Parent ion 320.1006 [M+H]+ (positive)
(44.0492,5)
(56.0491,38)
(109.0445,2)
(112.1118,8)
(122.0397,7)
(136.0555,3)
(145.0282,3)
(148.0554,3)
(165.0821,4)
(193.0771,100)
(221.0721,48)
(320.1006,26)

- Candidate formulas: C11H18N3O6P (0.0 ppm), C14H9N9O (+1.0 ppm), C10H22FNO5S2 (+3.1 ppm), C13H13F4N3O2 (-3.3 ppm), C9H19ClFN3O6 (-4.1 ppm); 31 CHNOPSFCl formulas within 5 ppm
- Provide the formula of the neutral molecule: C13H13F4N3O2
- Precursor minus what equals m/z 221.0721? C2H4F3N
- Diagnostic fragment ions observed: 109.0445 = fluorobenzyl
- Structure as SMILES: O=C(CN1CCN(c2ccc(F)cc2)C1=O)NCC(F)(F)F
- Instrument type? Orbitrap ID-X
- Which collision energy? stepped or merged NCE 15/20/60
